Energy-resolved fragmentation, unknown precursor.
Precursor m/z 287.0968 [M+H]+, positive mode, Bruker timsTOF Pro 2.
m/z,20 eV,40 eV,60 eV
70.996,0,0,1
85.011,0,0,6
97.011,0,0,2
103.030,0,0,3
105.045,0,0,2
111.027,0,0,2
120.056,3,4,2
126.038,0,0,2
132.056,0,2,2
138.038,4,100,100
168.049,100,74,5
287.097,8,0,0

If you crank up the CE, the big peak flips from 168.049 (C8H10NOS+) to 138.038 (C7H8NS+).
1. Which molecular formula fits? C14H14N4OS
2. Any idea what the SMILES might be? C1OCCc2nc(CCNc3ncccc3C#N)sc21
